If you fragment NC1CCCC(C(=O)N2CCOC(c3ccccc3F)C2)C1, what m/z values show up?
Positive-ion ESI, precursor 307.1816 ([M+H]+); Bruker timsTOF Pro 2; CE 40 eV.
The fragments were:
HIGH (over 30%): 81.070	126.092	182.098 | MID (5 to 30%): 83.086	98.097	109.045	123.061	136.057	137.063	138.071	147.061	164.088
Ion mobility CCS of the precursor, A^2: 175.0
